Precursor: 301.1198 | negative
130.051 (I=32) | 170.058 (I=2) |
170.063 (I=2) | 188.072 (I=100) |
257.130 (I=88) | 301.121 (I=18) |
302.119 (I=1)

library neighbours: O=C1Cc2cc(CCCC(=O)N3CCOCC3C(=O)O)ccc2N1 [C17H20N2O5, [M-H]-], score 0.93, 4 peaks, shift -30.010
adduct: [M-H]-
neutral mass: 302.1267
candidate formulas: C9H18N8O2S (-0.9 ppm), C16H18N2O4 (+1.4 ppm), C11H21F3N2O2S (-1.7 ppm), C11H19ClN6O2 (+4.2 ppm), C14H15FN6O (-6.8 ppm); 41 CHNOPSFCl formulas within 10 ppm
formula: C16H18N2O4
precursor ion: C16H17N2O4-
fragments: 257.130 C15H17N2O2-, 130.051 C5H8NO3-
smiles: O=C(O)C1COCCN1C(=O)CCc1ccc2[nH]ccc2c1
name: 4-[3-(1H-indol-5-yl)propanoyl]morpholine-3-carboxylic acid
instrument: Bruker timsTOF Pro 2
collision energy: 20 eV
ccs: 178.8
